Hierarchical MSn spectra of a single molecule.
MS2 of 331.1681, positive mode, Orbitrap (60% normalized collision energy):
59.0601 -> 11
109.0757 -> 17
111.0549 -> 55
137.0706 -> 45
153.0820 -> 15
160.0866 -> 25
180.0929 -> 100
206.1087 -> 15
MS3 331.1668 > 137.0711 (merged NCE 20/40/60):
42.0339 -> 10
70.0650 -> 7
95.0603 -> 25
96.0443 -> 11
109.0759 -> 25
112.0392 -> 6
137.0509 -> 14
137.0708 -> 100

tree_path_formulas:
C16H20FN6O+ -(C9H11FN4)-> C7H9N2O+
adduct	[M+H]+
formula	C16H19FN6O
smiles	Cn1cnc(N2CCN(c3ncnc(C4CC4)c3F)CC2)cc1=O
